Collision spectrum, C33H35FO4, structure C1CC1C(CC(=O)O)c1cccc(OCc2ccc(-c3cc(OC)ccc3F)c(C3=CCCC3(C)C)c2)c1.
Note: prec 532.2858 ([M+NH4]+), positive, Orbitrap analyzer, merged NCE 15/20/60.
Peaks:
strong (>30%): 253.102 309.165
medium (5-30%): 227.087 234.104 274.134 289.159
